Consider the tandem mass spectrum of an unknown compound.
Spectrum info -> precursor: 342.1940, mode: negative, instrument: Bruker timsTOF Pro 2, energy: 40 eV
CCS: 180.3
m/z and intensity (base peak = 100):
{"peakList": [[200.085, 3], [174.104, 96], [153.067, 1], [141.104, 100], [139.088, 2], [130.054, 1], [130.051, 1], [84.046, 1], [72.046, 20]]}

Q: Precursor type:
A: [M-H]-
Q: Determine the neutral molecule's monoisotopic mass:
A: 343.2008
Q: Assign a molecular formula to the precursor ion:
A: C18H24N5O2-
Q: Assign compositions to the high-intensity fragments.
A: 174.104 C10H12N3-, 141.104 C7H13N2O-, 72.046 C3H6NO-
Q: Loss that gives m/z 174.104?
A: C8H12N2O2
Q: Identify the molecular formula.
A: C18H25N5O2
Q: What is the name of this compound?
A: N1-[3-(1H-1,3-benzodiazol-2-yl)propyl]-N3-methylpiperidine-1,3-dicarboxamide
Q: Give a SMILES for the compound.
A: N(CCCc1nc2ccccc2[nH]1)C(=O)N1CCCC(C(=O)NC)C1
